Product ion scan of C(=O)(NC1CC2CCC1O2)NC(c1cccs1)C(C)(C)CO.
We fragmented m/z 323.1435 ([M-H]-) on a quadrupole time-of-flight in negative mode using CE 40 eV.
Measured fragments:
ms2 <- data.frame(peak_mz = c(209.1290, 184.0798, 180.0489, 154.0692, 100.0754, 94.0666, 82.9963, 70.0663),
  I = c(19, 3, 6, 100, 2, 2, 27, 4))
CCS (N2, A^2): 177.2
